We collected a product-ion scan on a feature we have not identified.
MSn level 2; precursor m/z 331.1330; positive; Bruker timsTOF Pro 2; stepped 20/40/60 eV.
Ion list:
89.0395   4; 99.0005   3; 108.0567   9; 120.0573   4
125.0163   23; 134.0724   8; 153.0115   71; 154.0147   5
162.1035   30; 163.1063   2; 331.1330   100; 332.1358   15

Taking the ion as [M+H]+, the neutral mass is 331.1330 - 1.0073 = 330.1257 Da.
Accurate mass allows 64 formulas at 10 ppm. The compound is C17H19ClN4O (+3.0 ppm, 10 rings plus double bonds).
Annotated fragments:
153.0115 C8H6ClO+, loss of C9H14N4
125.0163 C7H6Cl+, loss of C10H14N4O; chlorobenzyl
89.0395 C7H5+, loss of C10H15ClN4O
Pieces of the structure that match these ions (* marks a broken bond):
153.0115 *C(=O)c1ccc(C)cc1Cl
125.0163 *c1ccc(C)cc1Cl
89.0395 *c1ccc(C)cc1*
The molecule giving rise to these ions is Cc1ccc(C(=O)NC2CCCN(c3cccnn3)C2)c(Cl)c1 (C17H19ClN4O).
